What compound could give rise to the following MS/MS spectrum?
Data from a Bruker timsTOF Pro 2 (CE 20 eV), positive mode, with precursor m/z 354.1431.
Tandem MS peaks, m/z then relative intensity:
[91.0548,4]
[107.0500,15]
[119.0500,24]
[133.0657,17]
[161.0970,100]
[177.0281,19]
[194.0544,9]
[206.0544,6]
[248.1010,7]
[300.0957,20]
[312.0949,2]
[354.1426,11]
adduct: [M+H]+
neutral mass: 353.1351
precursor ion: C17H19F3N3O2+
fragments: 300.0957 C13H13F3N3O2+; 206.0544 C7H7F3N3O+; 194.0544 C6H7F3N3O+; 177.0281 C6H4F3N2O+
formula: C17H18F3N3O2
rdbe: 9
groups: amide, benzene ring, pyrazole, trifluoromethyl
smiles: O=C(NCc1ccccc1OC1CCC1)c1cnn(CC(F)(F)F)c1
name: N-[(2-cyclobutoxyphenyl)methyl]-1-(2,2,2-trifluoroethyl)-1H-pyrazole-4-carboxamide
